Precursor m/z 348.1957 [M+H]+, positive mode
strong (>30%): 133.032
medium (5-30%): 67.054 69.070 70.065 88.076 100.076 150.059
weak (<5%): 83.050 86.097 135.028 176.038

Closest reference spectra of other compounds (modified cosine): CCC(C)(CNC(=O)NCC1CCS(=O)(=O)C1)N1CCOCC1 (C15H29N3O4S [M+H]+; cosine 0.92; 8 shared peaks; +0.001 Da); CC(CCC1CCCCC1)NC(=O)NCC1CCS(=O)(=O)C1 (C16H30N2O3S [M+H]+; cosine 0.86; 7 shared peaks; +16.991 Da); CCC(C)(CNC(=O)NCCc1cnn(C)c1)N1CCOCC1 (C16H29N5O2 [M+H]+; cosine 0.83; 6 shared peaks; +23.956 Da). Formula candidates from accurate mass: C15H29N3O4S (+1.6 ppm), C11H28F2N5O3P (-3.9 ppm), C10H27F2N7O2S (-8.9 ppm); 33 CHNOPSFCl formulas within 10 ppm. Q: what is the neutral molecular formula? C15H29N3O4S. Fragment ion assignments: 133.032 C5H9O2S+; 100.076 C5H10NO+; 88.076 C4H10NO+. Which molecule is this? 3-[(1,1-dioxo-1lambda6-thiolan-3-yl)methyl]-1-[3-methyl-2-(morpholin-4-yl)butyl]urea. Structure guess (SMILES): CC(C)C(CNC(=O)NCC1CCS(=O)(=O)C1)N1CCOCC1. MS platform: Bruker timsTOF Pro 2. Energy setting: 60 eV. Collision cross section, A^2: 175.7.
